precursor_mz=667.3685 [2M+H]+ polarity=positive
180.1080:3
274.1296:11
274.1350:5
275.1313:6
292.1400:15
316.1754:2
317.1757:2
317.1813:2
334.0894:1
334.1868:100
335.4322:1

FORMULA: C16H23N5O3
SMILES: c1cc(C(=O)N2CCCC(O)(Cc3nc(C)no3)C2)n(C(C)C)n1
INSTRUMENT: Bruker timsTOF Pro 2
COLLISION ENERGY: 40 eV
CCS: 259.1
